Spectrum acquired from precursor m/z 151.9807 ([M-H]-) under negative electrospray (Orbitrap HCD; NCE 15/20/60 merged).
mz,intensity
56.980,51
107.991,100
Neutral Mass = 152.9884
Candidate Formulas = C6H3NO2S (-3.1 ppm), C3HF2NO4 (+4.0 ppm)
Formula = C6H3NO2S
Precursor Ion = C6H2NO2S-
Neutral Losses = CO2 (carbon dioxide) to 107.991
Smiles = N#Cc1csc(C(=O)O)c1
Name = 4-Cyanothiophene-2-carboxylic acid
